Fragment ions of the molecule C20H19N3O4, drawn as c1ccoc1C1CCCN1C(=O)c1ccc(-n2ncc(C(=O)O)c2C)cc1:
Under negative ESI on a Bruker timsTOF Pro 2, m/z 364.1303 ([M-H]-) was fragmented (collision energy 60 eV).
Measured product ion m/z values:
- 92.0505   999 C6H6N-
- 156.0692   752 C10H8N2-
- 135.0565   499
- 136.0765   455 C8H10NO-
- 255.1143   327
- 117.0461   317
- 119.0381   277 C7H5NO-
- 147.0566   170
- 129.0580   130 C9H7N-
- 212.0833   107 C12H10N3O-
- 115.0425   100 C8H5N-
- 108.0454   94 C6H6NO-
- 155.0618   86 C10H7N2-
- 91.0429   68 C6H5N-
- 159.0564   64 C9H7N2O-
- 81.0457   58 C4H5N2-
Ion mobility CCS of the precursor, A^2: 203.9
